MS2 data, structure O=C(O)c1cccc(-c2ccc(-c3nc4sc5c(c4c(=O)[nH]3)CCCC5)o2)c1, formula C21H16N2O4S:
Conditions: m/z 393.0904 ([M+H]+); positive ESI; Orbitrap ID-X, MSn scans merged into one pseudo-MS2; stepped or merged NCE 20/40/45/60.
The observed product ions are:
mz 65.0385 intens 100
mz 75.0228 intens 12
mz 77.0385 intens 15
mz 89.0385 intens 8
mz 91.0541 intens 22
mz 95.0491 intens 8
mz 103.0542 intens 15
mz 113.0385 intens 10
mz 114.0463 intens 7
mz 115.0541 intens 9
mz 118.0649 intens 7
mz 121.0282 intens 25
mz 139.0388 intens 9
mz 149.0231 intens 93
mz 149.0345 intens 17
mz 159.0440 intens 76
mz 180.0477 intens 73
mz 319.0533 intens 7
mz 319.0898 intens 25
mz 393.0904 intens 57
